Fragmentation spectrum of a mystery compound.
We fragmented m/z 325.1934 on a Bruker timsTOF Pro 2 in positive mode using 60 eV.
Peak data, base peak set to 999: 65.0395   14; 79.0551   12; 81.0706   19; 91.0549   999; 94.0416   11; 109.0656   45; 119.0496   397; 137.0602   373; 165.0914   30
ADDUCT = [M+H]+
FORMULA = C17H25FN2O3
SMILES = CCOc1ccc(C(C)NC(=O)C2(F)CCNC2)cc1OCC
